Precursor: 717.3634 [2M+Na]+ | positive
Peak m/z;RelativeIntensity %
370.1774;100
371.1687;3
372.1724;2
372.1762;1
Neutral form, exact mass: 347.1879
Elemental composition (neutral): C15H29N3O4S
Exercise: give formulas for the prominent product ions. 370.1774 C15H29N3NaO4S+
Instrument: Bruker timsTOF Pro 2
CE: 20 eV
CCS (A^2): 261.6
